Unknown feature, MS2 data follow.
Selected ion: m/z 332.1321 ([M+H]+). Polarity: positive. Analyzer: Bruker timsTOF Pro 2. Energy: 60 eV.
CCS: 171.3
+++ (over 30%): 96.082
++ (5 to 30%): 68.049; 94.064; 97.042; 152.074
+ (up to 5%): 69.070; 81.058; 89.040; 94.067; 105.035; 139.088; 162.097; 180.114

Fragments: 96.082 C6H10N+; 94.064 C6H8N+; 68.049 C4H6N+
Formula: C13H16F3N5O2
Groups: tertiary amine, piperidine, trifluoromethyl
Smiles: c1(C)nc(CN2CCCCC2c2nnc(CC(F)(F)F)o2)no1
